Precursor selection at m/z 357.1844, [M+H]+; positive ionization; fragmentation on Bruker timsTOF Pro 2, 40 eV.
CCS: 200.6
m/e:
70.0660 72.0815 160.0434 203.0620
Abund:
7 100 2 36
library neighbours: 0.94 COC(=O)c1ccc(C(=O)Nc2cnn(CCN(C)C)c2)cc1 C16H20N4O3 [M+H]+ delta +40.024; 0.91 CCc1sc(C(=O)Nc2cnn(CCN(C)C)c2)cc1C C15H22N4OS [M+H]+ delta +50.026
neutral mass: 356.1761
formula: C18H21FN6O
fragments: 203.0620 C11H8FN2O+; 72.0815 C4H10N+; 70.0660 C4H8N+
smiles: Cc1cc(C(=O)Nc2cnn(CCN(C)C)c2)nn1-c1ccc(F)cc1
name: N-{1-[2-(dimethylamino)ethyl]-1H-pyrazol-4-yl}-1-(4-fluorophenyl)-5-methyl-1H-pyrazole-3-carboxamide
